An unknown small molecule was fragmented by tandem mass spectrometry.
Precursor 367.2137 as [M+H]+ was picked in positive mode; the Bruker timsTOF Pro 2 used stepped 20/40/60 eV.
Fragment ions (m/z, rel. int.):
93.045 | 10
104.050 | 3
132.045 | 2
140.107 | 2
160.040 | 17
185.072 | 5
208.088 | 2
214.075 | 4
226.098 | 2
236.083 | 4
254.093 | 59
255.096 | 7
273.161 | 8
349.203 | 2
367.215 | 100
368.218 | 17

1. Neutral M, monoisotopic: 366.2056
2. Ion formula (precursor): C21H27N4O2+
3. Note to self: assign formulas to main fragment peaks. 273.161 C16H21N2O2+, 254.093 C14H12N3O2+, 185.072 C11H9N2O+, 160.040 C9H6NO2+, 93.045 C5H5N2+
4. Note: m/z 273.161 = C16H21N2O2+
5. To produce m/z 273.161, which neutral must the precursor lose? C5H6N2
6. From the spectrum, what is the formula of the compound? C21H26N4O2
7. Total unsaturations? 11
8. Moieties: amide; benzene ring; piperidine; pyrimidine
9. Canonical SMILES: Cc1nccc(C(=O)Nc2cc(C(=O)N3CC(C)CC(C)C3)ccc2C)n1
